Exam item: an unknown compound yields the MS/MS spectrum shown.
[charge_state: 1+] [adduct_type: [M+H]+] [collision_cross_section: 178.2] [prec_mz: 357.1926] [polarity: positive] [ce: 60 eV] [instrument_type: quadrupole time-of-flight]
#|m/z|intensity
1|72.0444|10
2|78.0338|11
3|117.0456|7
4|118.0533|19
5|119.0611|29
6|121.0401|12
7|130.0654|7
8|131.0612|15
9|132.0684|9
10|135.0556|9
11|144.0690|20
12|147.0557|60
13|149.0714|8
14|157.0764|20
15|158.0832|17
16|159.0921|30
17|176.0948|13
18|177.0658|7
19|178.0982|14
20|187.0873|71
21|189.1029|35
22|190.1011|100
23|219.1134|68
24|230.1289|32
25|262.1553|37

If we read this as [M+H]+, the neutral should be 357.1926 - 1.0073 = 356.1853 Da.
52 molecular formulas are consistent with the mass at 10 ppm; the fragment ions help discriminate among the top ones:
C12H24N10OS -0.6 ppm, 100%
C19H24N4O3 +1.4 ppm, 100%
C13H25N8O2P +4.3 ppm, 100%
C12H21FN10O2 +5.7 ppm, 100%
Candidate C19H24N4O3 preferred (+1.4 ppm, RDBE 10); candidates such as C12H24N10OS achieve the same coverage only with more heteroatom kinds.
Explained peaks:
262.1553 C14H20N3O2+, loss of C5H5NO
230.1289 C13H16N3O+, loss of C6H9NO2
219.1134 C12H15N2O2+, loss of C7H10N2O
189.1029 C11H13N2O+, loss of C8H12N2O2
187.0873 C11H11N2O+, loss of C8H14N2O2
159.0921 C10H11N2+, loss of C9H14N2O3
147.0557 C8H7N2O+, loss of C11H18N2O2
144.0690 C9H8N2+, loss of C10H17N2O3
119.0611 C7H7N2+, loss of C12H18N2O3
Taken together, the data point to 6-[(2S,4R)-4-methoxy-2-[(pyridin-3-yloxy)methyl]pyrrolidin-1-yl]-N,N-dimethylpyridine-3-carboxamide (C19H24N4O3; COC1CC(COc2cccnc2)N(c2ccc(C(=O)N(C)C)cn2)C1).
Isomers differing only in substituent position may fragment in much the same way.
